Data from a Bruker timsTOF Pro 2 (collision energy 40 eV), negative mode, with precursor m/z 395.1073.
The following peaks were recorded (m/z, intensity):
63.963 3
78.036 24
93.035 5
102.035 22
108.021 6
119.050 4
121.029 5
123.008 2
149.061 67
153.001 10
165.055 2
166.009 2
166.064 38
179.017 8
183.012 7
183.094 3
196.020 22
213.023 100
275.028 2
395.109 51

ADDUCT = [M-H]-
FORMULA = C21H20N2O4S
PRECURSOR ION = C21H19N2O4S-
GROUPS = sulfonamide; benzene ring; pyridine
SMILES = O=S(=O)(NC(c1ccccc1)c1ccncc1)c1ccc2c(c1)OCCCO2
NAME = N-[phenyl(pyridin-4-yl)methyl]-3,4-dihydro-2H-1,5-benzodioxepine-7-sulfonamide
